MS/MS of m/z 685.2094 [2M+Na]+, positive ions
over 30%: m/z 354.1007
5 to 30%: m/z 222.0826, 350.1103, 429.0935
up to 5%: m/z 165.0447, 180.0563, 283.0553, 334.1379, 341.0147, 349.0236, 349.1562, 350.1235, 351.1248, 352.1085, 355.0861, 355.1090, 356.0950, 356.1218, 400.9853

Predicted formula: C15H17N5O2S. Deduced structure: CCn1cnnc1CNC(=O)c1sc(-c2ccc(C)o2)nc1C. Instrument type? Bruker timsTOF Pro 2. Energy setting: stepped 20/40/60 eV. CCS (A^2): 251.7.
